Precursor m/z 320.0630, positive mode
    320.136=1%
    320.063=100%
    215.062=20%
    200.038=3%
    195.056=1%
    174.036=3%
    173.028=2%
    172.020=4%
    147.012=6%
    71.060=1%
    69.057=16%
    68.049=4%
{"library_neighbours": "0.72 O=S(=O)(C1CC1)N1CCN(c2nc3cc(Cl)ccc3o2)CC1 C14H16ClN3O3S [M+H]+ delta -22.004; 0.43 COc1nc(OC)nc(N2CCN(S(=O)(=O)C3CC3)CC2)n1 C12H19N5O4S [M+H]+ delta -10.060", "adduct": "[M+H]+", "candidate_formulas": "C12H15ClFN3O2S (-0.1 ppm), C13H7F6N3 (+4.1 ppm), C11H14ClN3O6 (-4.4 ppm); 36 CHNOPSFCl formulas within 5 ppm", "formula": "C12H15ClFN3O2S", "precursor_ion": "C12H16ClFN3O2S+", "fragments": "147.012 C5H5ClFN2+; 69.057 C4H7N+; 68.049 C4H6N+", "smiles": "O=S(=O)(C1CC1)N1CCN(c2ncc(Cl)cc2F)CC1", "instrument": "Orbitrap ID-X", "collision_energy": "NCE 20"}
